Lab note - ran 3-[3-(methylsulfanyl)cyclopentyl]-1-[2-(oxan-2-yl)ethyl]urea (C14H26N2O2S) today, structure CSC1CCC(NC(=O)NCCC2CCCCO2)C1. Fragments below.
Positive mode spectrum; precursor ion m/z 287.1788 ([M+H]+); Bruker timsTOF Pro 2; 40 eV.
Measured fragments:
67.0546 | 9; 71.0495 | 12; 84.0804 | 4; 93.0699 | 6; 95.0860 | 72; 111.0809 | 23; 112.1126 | 5; 113.0967 | 47; 115.0583 | 100; 130.1235 | 74; 132.0847 | 59; 138.0921 | 10
CCS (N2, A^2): 171.3
